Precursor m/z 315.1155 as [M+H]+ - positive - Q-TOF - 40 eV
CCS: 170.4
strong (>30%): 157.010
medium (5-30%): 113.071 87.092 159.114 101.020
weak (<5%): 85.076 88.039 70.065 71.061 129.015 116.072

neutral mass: 314.1078
precursor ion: C14H17F2N2O4+
formula: C14H16F2N2O4
rdbe: 7
groups: amide, phenol, carbamate, benzene ring, piperazine, aryl fluoride
smiles: c1c(F)cc(O)c(C(=O)N2CCN(C(=O)OCC)CC2)c1F
name: ethyl 4-(2,4-difluoro-6-hydroxybenzoyl)piperazine-1-carboxylate
